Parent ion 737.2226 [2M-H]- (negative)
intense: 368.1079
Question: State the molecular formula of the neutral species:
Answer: C19H19N3O3S
Question: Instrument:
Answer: Bruker timsTOF Pro 2
Question: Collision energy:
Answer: 20 eV
Question: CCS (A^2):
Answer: 255.4
